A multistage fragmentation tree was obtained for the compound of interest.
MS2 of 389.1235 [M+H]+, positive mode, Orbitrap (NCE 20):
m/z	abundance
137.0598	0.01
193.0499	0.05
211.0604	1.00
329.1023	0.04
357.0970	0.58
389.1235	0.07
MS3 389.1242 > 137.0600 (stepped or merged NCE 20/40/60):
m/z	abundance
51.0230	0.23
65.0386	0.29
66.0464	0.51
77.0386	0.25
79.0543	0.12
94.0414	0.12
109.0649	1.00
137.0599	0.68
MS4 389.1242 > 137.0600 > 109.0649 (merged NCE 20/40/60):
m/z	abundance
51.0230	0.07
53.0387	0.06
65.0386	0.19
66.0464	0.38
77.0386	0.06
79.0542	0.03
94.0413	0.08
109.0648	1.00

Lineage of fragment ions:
C20H21O8+ -(C12H12O6)-> C8H9O2+ -(CO)-> C7H9O+
Question: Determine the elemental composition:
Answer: C20H20O8
Question: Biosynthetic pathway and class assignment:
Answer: Polyketides / Cyclic polyketides
Question: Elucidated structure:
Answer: CC=Cc1occ(C(=O)c2c(OC)cc(OC)cc2C(=O)OC)c(=O)c1OC
Question: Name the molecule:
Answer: 3-O-methylfunicone
Question: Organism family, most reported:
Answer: Trichocomaceae
